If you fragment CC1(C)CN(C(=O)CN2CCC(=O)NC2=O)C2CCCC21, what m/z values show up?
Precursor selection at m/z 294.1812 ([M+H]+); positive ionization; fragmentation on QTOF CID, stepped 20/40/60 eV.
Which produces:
81.0700[3]
84.0443[31]
123.1175[3]
127.0506[72]
140.1440[100]
155.0458[39]
294.1818[56]
